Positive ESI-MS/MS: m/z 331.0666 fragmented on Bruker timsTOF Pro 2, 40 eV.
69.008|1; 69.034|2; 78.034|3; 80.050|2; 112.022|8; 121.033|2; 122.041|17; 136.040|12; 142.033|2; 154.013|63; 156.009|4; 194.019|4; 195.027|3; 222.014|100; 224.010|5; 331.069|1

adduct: [M+H]+
neutral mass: 330.0587
candidate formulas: C12H18ClF2O4P (-1.8 ppm), C15H11FN4O2S (+2.0 ppm), C16H20Cl2OS (-5.7 ppm), C8H14ClF2N6O2P (+6.3 ppm); 98 CHNOPSFCl formulas within 10 ppm
formula: C15H11FN4O2S
smiles: s1nc(-c2ccc(F)cc2)nc1NC(=O)c1cc(C2CC2)on1
